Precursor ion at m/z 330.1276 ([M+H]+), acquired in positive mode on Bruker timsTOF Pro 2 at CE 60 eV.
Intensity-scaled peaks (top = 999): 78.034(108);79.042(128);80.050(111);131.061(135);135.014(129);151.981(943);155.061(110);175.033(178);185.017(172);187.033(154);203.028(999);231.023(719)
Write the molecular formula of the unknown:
C17H19N3O2S
Which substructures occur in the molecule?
amide, pyridine, thiophene
Annotation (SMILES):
n1ccc(C(=O)Nc2ccsc2C(=O)N(CC)CC(=C)C)cc1
